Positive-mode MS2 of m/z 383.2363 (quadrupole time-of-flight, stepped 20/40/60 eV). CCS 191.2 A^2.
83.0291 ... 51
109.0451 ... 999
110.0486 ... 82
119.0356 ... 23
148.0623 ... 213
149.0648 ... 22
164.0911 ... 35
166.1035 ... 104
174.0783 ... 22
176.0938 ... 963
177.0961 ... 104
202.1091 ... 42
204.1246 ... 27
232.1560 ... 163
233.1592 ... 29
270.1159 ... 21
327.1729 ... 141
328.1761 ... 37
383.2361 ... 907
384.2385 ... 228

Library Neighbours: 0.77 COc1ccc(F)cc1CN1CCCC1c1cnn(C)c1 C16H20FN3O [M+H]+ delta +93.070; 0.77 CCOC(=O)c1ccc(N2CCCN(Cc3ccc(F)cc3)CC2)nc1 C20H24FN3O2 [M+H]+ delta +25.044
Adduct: [M+H]+
Candidate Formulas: C23H30F4 (+1.7 ppm), C21H27FN6 (+2.4 ppm), C18H39O4PS (-4.3 ppm), C20H37ClF2S (+4.6 ppm), C11H31N10O3P (-7.3 ppm); 46 CHNOPSFCl formulas within 10 ppm
Formula: C21H27FN6
Precursor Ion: C21H28FN6+
Fragments: 327.1729 C17H20FN6+, 232.1560 C12H18N5+, 176.0938 C8H10N5+, 148.0623 C6H6N5+, 109.0451 C7H6F+
Neutral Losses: C4H8 (butene) to 327.1729
Diagnostic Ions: 109.0451 = fluorobenzyl
Smiles: CC(C)(C)n1ncc2c(N3CCCN(Cc4ccc(F)cc4)CC3)ncnc21
Name: 1-{1-tert-butyl-1H-pyrazolo[3,4-d]pyrimidin-4-yl}-4-[(4-fluorophenyl)methyl]-1,4-diazepane
